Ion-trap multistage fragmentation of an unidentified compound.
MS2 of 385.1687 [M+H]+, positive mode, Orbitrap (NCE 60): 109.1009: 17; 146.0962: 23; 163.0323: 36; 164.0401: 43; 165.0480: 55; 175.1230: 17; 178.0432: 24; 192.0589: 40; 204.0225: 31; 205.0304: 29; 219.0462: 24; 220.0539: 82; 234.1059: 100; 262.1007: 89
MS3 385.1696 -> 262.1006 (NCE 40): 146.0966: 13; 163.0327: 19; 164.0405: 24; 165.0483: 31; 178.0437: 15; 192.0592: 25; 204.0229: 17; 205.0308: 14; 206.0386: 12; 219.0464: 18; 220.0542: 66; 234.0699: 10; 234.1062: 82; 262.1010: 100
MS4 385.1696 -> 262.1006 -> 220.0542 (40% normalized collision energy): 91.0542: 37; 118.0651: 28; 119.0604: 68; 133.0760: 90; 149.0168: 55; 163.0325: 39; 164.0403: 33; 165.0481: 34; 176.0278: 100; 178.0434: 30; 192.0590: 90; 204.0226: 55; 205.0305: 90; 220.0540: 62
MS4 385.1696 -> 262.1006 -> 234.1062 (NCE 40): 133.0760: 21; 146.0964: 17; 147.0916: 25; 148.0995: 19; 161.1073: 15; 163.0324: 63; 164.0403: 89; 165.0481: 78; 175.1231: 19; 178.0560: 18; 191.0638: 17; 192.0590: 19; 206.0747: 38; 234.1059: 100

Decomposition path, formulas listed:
C20H25N4O2S+ -(C7H9NO)-> C13H16N3OS+ -(C3H6)-> C10H10N3OS+
C20H25N4O2S+ -(C7H9NO)-> C13H16N3OS+ -(CO)-> C12H16N3S+
Formula: C20H24N4O2S
Smiles: COc1ccccc1NC(=O)CSc1nnc2c(n1)C1(C)CCC2C1(C)C
